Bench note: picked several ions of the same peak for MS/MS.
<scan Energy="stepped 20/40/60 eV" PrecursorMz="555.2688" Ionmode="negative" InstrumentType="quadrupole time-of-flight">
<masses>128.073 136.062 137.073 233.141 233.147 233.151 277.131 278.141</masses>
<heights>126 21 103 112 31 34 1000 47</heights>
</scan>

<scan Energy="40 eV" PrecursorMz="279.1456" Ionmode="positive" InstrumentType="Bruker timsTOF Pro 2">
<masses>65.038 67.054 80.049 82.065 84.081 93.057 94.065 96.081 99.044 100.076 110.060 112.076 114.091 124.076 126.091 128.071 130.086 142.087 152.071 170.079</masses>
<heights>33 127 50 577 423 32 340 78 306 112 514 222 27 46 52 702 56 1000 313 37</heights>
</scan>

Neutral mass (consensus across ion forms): 278.1380 from 555.2688 as [2M-H]-; 278.1383 from 279.1456 as [M+H]+
FORMULA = C13H18N4O3
FRAGMENTS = from the [M+H]+ precursor, 142.087 C7H12NO2+, 128.071 C6H10NO2+, 110.060 C6H8NO+, 84.081 C5H10N+, 82.065 C5H8N+
SMILES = O=C(O)C1CCCN(C(=O)Cn2cc(C3CC3)nn2)C1
